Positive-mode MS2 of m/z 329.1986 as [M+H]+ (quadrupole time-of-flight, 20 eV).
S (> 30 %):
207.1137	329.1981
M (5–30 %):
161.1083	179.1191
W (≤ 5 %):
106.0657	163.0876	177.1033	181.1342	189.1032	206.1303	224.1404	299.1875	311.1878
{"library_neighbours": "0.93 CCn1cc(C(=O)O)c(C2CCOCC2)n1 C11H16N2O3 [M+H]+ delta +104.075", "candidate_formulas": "C12H30Cl2N6 (+1.3 ppm), C18H24N4O2 (+4.3 ppm), C14H30ClFN2O3 (-4.8 ppm), C14H29FO7 (+4.9 ppm), C15H28ClF3N2 (+6.1 ppm); 27 CHNOPSFCl formulas within 10 ppm", "formula": "C18H24N4O2", "fragments": "207.1137 C11H15N2O2+, 179.1191 C10H15N2O+, 161.1083 C10H13N2+", "smiles": "CCn1cc(C(=O)NC(C)c2cccnc2)c(C2CCOCC2)n1"}
